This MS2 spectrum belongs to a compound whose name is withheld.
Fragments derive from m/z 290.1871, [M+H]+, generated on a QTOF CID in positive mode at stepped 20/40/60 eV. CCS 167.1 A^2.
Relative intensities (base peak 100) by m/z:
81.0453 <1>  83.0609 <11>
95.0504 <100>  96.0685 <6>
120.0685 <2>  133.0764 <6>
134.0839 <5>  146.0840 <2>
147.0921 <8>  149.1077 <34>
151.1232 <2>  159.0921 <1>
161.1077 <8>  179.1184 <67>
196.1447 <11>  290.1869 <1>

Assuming [M+H]+, subtracting the adduct gives 290.1871 - 1.0073 = 289.1798 Da for the neutral.
Of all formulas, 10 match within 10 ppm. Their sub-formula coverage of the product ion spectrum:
C13H24FN3O3 -1.2 ppm, 50%
C16H23N3O2 +2.8 ppm, 62%
C9H20FN9O +8.1 ppm, 57%
Best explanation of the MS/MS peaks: C16H23N3O2 (+2.8 ppm, RDBE 7).
Proposed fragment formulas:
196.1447 C10H18N3O+, loss of C6H6O
179.1184 C10H15N2O+, loss of C6H9NO
161.1077 C10H13N2+, loss of C6H11NO2
149.1077 C9H13N2+, loss of C7H11NO2
147.0921 C9H11N2+, loss of C7H13NO2
133.0764 C8H9N2+, loss of C8H15NO2
96.0685 C5H8N2+, loss of C11H16NO2
95.0504 C6H7O+, loss of C10H17N3O
83.0609 C4H7N2+, loss of C12H17NO2
Candidate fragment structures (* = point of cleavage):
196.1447 *NC(c1nccn1C)C1CCOCC1
179.1184 *C(c1nccn1C)C1CCOCC1
96.0685 *C(*)c1nccn1C
95.0504 *Cc1ccc(C)o1
Our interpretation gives [(1-methyl-1H-imidazol-2-yl)(oxan-4-yl)methyl][(5-methylfuran-2-yl)methyl]amine (C16H23N3O2): Cc1ccc(CNC(c2nccn2C)C2CCOCC2)o1
